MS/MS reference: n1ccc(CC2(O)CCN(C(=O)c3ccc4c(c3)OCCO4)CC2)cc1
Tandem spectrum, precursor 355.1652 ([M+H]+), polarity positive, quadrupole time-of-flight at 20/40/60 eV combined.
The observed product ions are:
93.0578 5
94.0657 67
107.0135 10
135.0448 16
158.0969 11
163.0397 100
337.1554 32
355.1663 43
